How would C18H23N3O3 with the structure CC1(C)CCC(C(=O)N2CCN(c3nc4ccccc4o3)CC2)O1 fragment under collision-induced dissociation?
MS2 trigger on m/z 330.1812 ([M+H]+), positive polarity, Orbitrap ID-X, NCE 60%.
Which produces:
ABUNDANT: 81.0699 [C6H9+]
LESS ABUNDANT: 70.0651 [C4H8N+]	79.0542 [C6H7+]	161.0711 [C9H9N2O+]	204.1134 [C11H14N3O+]
LOW ABUNDANCE: 41.0387 [C3H5+]	43.0543 [C3H7+]	53.0386 [C4H5+]	55.0542 [C4H7+]	71.0855 [C5H11+]	85.0760 [C4H9N2+]	99.0805 [C6H11O+]	134.0603 [C8H8NO+]	135.0553 [C7H7N2O+]	141.1386 [C8H17N2+]
